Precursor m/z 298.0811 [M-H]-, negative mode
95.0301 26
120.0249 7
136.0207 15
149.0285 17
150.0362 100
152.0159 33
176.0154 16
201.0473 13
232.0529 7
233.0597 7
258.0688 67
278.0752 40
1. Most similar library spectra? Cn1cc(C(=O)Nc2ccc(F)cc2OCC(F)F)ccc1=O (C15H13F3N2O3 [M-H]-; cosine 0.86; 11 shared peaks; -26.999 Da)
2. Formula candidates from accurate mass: C13H12F3N3O2 (+0.7 ppm), C11H23ClNO2PS (+2.7 ppm), C16H14FN3S (-2.9 ppm), C10H21NO5S2 (+7.6 ppm), C12H18N3O2PS (+8.8 ppm); 38 CHNOPSFCl formulas within 10 ppm
3. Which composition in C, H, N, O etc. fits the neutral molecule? C13H12F3N3O2
4. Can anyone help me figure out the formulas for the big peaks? 278.0752 C13H10F2N3O2-; 258.0688 C13H9FN3O2-; 152.0159 C7H3FNO2-; 150.0362 C8H5FNO-; 95.0301 C6H4F-
5. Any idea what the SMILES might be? C(=O)(Nc1ccc(F)cc1OCC(F)F)c1cnn(C)c1
6. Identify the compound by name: N-[2-(2,2-difluoroethoxy)-4-fluorophenyl]-1-methyl-1H-pyrazole-4-carboxamide
7. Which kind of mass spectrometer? Bruker timsTOF Pro 2
8. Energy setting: 20/40/60 eV combined
9. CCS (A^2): 162.7
